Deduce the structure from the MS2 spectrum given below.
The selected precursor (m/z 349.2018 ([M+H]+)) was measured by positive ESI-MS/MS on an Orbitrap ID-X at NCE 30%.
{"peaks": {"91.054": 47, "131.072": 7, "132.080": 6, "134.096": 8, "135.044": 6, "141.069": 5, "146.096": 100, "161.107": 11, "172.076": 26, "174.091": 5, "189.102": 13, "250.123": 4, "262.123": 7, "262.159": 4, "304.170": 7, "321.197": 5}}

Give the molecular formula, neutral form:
C21H24N4O
Proposed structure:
Cc1ccc(-n2cc(C(=O)NC(C)CCc3ccccc3)nn2)cc1C
